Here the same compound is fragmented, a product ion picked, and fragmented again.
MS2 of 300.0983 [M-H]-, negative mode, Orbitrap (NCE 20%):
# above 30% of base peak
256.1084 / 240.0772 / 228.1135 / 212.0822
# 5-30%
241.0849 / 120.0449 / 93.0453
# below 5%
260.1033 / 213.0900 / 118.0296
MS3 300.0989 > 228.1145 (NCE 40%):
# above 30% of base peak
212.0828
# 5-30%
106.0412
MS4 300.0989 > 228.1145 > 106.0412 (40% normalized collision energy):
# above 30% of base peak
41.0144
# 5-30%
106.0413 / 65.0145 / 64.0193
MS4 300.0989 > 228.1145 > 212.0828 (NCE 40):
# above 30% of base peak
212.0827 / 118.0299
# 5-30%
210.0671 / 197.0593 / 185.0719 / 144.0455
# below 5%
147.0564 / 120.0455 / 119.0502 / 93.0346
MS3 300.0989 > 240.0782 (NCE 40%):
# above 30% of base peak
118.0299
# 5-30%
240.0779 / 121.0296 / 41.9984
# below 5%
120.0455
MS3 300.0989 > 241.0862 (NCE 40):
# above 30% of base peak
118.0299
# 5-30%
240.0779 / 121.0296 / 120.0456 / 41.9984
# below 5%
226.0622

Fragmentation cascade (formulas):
C15H14N3O4- -(C2O3)-> C13H14N3O- -(C8H10O)-> C5H4N3-
C15H14N3O4- -(C2O3)-> C13H14N3O- -(CH4)-> C12H10N3O-
C15H14N3O4- -(C2H4O2)-> C13H10N3O2-
formula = C15H15N3O4
smiles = OC(=O)C(NC(=O)c1cc(C)ncn1)c1ccc(OC)cc1
